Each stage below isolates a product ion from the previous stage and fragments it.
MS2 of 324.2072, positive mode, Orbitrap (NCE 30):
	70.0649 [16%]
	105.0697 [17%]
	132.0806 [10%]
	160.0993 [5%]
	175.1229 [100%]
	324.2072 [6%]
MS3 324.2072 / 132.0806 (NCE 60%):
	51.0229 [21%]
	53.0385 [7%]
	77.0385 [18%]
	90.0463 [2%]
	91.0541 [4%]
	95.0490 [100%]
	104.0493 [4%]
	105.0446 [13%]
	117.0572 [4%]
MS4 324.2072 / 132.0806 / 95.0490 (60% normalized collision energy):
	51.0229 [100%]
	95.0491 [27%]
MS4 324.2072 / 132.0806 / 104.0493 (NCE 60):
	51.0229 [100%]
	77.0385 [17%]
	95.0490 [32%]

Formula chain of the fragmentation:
C20H26N3O+, minus C11H16N2O gives C9H10N+, minus C2H4 gives C7H6N+
adduct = [M+H]+
formula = C20H25N3O
smiles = Cc1ccc(CNC(=O)CN2CCN(c3ccccc3)CC2)cc1
